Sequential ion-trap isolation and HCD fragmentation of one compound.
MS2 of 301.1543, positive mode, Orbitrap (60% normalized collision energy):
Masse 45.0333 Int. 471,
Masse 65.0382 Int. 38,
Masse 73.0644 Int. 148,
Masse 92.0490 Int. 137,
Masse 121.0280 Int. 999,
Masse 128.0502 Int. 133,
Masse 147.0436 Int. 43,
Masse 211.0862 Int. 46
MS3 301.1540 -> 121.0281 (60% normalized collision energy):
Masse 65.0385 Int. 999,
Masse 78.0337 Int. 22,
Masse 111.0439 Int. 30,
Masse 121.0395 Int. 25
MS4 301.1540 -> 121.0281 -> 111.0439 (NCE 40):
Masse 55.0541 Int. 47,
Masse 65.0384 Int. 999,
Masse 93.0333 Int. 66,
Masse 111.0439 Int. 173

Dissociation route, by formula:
C17H21N2O3+ -(C10H16N2O)-> C7H5O2+
ADDUCT: [M+H]+
FORMULA: C17H20N2O3
NAME: 4-(2-ethoxyethoxy)-N-(pyridin-3-ylmethyl)benzamide
SMILES: CCOCCOc1ccc(C(=O)NCc2cccnc2)cc1
